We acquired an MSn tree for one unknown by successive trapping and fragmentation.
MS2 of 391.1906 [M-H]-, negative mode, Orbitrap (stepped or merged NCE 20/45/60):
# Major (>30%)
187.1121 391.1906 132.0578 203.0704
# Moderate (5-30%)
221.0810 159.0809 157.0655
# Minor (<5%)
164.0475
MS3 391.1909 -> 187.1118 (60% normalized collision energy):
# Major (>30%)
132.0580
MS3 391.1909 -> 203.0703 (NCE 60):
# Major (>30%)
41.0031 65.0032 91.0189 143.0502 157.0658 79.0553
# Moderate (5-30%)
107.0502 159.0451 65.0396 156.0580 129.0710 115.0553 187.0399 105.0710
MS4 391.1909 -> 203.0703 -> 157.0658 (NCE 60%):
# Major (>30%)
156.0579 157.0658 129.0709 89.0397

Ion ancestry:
C25H27O4- -(C12H12O3)-> C13H15O-
C25H27O4- -(C13H16O)-> C12H11O3- -(CH2O2)-> C11H9O-
Formula: C25H28O4
Class: Flavonoids
Name: Glabrol
Smiles: CC(C)=CCc1cc(C2CC(=O)c3ccc(O)c(CC=C(C)C)c3O2)ccc1O
